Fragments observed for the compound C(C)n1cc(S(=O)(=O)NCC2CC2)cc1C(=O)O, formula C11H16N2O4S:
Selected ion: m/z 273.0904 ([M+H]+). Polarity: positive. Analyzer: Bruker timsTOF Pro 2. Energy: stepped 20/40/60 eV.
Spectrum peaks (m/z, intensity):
231.0439: 14
227.0866: 2
219.0451: 6
202.0178: 100
169.0434: 3
155.9768: 2
154.0505: 33
151.0334: 4
138.0553: 5
126.0192: 11
123.0024: 3
108.0080: 26
92.0503: 6
